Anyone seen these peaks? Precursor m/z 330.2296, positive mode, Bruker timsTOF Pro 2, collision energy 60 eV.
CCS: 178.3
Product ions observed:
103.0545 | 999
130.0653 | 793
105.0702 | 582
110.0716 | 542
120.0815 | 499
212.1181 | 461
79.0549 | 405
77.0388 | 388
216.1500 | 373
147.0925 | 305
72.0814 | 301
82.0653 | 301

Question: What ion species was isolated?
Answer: [M+H]+
Question: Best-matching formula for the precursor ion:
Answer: C18H28N5O+
Question: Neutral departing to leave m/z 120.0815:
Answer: C10H18N4O
Question: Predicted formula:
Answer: C18H27N5O
Question: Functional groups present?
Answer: secondary amine; benzene ring
Question: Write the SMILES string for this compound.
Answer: Cc1cccc(C)c1-n1nnnc1CNC1CC(C)(C)OC1(C)C
